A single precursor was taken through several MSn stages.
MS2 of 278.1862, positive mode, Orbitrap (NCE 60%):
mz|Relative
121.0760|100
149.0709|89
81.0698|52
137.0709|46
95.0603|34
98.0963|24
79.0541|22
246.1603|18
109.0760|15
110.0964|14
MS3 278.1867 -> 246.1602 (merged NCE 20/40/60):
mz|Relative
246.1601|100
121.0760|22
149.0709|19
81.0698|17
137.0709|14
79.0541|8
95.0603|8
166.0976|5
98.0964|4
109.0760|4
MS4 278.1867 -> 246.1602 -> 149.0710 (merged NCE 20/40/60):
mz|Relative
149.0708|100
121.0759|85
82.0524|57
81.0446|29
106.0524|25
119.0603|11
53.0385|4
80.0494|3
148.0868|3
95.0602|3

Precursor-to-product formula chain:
C15H24N3O2+ -(CH4O)-> C14H20N3O+ -(C6H11N)-> C8H9N2O+
{"adduct": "[M+H]+", "formula": "C15H23N3O2", "smiles": "COC1(CNC(=O)C2CCc3nccn3C2)CCCC1"}
